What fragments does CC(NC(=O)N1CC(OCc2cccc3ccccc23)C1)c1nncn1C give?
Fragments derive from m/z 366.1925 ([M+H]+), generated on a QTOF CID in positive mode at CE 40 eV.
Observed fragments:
Intense, > 30 % | 110.072,141.070,153.078
Moderate, 5–30 % | 155.086,167.086,179.085
Faint, ≤ 5 % | 84.056
